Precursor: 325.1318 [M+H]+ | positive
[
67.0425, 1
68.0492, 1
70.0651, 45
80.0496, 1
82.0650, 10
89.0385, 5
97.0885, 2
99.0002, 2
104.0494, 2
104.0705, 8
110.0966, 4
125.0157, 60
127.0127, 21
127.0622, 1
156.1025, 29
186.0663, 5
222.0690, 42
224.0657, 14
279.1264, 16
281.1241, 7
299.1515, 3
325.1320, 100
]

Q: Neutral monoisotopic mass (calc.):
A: 324.1241
Q: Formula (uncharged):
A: C16H21ClN2O3
Q: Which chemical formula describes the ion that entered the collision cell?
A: C16H22ClN2O3+
Q: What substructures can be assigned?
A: carboxylic acid; amide; tertiary amine; benzene ring; aryl chloride
Q: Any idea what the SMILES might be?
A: CCN(CC(=O)O)C1CC(NC(=O)Cc2cccc(Cl)c2)C1
Q: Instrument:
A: Bruker timsTOF Pro 2
Q: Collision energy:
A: 20/40/60 eV combined
Q: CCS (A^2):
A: 178.7
